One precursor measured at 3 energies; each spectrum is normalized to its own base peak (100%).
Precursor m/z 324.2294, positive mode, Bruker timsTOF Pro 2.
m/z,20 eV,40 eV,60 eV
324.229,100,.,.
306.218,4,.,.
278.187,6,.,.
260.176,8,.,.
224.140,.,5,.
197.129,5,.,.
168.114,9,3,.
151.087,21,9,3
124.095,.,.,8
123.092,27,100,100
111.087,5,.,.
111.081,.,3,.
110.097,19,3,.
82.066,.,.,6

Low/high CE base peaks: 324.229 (C17H30N3O3+) / 123.092 (C7H11N2+).
adduct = [M+H]+
fragments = 151.087 C8H11N2O+, 123.092 C7H11N2+, 110.097 C7H12N+
formula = C17H29N3O3
smiles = CCOC1CC(O)(CNC(=O)Cc2c(C)nn(C)c2C)C1(C)C
name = N-[(3-ethoxy-1-hydroxy-2,2-dimethylcyclobutyl)methyl]-2-(1,3,5-trimethyl-1H-pyrazol-4-yl)acetamide
